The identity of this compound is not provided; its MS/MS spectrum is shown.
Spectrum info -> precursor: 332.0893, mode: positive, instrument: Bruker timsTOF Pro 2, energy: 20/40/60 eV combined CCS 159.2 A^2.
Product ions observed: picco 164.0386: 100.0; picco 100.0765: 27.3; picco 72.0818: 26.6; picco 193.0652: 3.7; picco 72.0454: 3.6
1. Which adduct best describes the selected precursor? [M+H]+
2. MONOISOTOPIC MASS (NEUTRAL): 331.0814
3. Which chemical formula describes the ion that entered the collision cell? C10H17F3N3O4S+
4. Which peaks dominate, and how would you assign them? 164.0386 C5H10NO3S+; 100.0765 C5H10NO+; 72.0818 C4H10N+
5. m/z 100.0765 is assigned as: C5H10NO+
6. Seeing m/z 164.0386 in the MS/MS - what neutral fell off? C5H7F3N2O
7. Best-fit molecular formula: C10H16F3N3O4S
8. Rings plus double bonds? 3
9. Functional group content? amide; lactam; sulfonamide; trifluoromethyl
10. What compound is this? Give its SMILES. CC(C(=O)N(C)C)S(=O)(=O)N1CC(=O)N(CC(F)(F)F)C1
